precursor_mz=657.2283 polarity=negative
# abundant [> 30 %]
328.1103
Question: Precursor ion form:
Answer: [2M-H]-
Question: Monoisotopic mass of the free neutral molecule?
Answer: 329.1176
Question: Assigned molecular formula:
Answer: C17H16FN3O3
Question: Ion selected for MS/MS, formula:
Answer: C34H31F2N6O6-
Question: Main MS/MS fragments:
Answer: 328.1103 C17H15FN3O3-
Question: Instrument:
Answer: Bruker timsTOF Pro 2
Question: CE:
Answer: 20 eV
Question: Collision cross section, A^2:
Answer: 246.9
